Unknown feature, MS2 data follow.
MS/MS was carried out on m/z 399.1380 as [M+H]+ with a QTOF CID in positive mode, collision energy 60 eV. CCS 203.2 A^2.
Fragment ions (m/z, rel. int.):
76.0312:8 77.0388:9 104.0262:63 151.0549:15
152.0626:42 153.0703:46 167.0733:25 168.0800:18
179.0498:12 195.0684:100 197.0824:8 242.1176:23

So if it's [M+H]+, the molecule itself is 399.1380 - 1.0073 = 398.1307 Da.
Taking C21H22N2O4S from the 163 candidates at 10 ppm (+1.7 ppm error, RDBE 12).
Key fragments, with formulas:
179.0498 C13H7O+, loss of C8H16N2O3S
168.0800 C12H10N+, loss of C9H13NO4S
104.0262 C7H4O+, loss of C14H19N2O3S
77.0388 C6H5+, loss of C15H18N2O4S; phenyl
76.0312 C6H4+, loss of C15H19N2O4S
Structural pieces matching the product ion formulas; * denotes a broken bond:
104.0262 *C(=O)c1ccc(*)cc1
77.0388 *c1ccccc1
76.0312 *c1ccccc1
We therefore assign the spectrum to OC1C2CC3CN(S(=O)(=O)c4ccc(C(=O)Nc5ccccc5)cc4)C1C3C2, a compound of formula C21H22N2O4S.
